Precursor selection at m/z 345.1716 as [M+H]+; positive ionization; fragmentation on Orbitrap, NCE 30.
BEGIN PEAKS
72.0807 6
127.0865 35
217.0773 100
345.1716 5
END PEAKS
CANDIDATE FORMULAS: C14H26F2O7 (-1.0 ppm), C18H21FN4O2 (-1.5 ppm), C13H21F5N4O (+2.2 ppm), C11H18F2N10O (+2.9 ppm); 29 CHNOPSFCl formulas within 5 ppm
FORMULA: C18H21FN4O2
FRAGMENTS: 217.0773 C12H10FN2O+, 127.0865 C6H11N2O+, 72.0807 C4H10N+
RDBE: 10
SMILES: Cc1nn(-c2ccc(F)cc2)c(C)c1C(=O)N1CC(=O)N(C)C(C)C1
